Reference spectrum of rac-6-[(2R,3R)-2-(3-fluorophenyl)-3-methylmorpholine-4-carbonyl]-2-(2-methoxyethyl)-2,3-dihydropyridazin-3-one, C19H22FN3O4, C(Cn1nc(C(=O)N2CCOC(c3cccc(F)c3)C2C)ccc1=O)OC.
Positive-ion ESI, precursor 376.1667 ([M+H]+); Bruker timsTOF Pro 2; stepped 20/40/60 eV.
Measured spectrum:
<5%: 167.046	153.069	150.061	146.053	123.057	123.021	121.040	115.055	86.061	70.030
5-30%: 225.091	181.061	178.103	151.051	135.059	109.045
>30%: 376.168	344.142	224.104	192.077
CCS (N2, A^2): 185.7
